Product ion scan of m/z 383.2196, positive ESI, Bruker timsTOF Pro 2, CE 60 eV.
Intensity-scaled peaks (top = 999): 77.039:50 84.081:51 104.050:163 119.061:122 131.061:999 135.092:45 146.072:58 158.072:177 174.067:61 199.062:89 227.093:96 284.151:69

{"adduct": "[M+H]+", "formula": "C20H26N6O2", "smiles": "c12ccccc1n(Cc1noc(C3CCCN(C(=O)NCC(C)C)C3)n1)cn2"}
